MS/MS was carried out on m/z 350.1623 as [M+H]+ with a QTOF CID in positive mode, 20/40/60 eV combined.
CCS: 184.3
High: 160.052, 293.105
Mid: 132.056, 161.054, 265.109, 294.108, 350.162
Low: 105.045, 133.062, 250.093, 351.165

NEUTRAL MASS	349.1539
FORMULA	C19H19N5O2
FRAGMENTS	293.105 C16H13N4O2+; 265.109 C15H13N4O+; 160.052 C8H6N3O+; 132.056 C7H6N3+
SMILES	Cc1nc2cc(C(=O)Nc3cc(C(=O)NC4CC4)ccc3C)cnc2[nH]1
NAME	N-[5-(cyclopropylcarbamoyl)-2-methylphenyl]-2-methyl-3H-imidazo[4,5-b]pyridine-6-carboxamide
